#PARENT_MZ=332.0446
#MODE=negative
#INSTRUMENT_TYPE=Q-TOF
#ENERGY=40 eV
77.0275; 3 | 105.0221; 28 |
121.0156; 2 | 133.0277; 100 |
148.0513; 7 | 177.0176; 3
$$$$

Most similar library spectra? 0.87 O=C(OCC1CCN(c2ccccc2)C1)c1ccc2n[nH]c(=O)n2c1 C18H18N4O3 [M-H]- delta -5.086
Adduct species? [M-H]-
Give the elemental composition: C15H12ClN3O4
Give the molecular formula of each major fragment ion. 148.0513 C7H6N3O-, 133.0277 C8H5O2-
Identify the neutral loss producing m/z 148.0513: C8H5ClO3
Which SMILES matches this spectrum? COc1ccc(Cl)c(COC(=O)c2ccc3n[nH]c(=O)n3c2)c1
